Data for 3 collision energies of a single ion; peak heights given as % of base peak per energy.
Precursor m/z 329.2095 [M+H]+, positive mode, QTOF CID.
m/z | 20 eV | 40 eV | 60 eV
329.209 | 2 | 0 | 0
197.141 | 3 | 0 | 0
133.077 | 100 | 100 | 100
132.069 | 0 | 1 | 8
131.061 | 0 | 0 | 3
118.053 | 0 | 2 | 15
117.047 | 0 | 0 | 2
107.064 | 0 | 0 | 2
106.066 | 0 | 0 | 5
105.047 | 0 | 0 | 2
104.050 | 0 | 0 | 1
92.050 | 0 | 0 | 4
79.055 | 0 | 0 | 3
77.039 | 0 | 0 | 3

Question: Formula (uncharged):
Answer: C17H24N6O
Question: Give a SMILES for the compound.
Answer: C1(n2cc(CO)nn2)CCCCC1NCc1cc(C#N)n(C)c1C
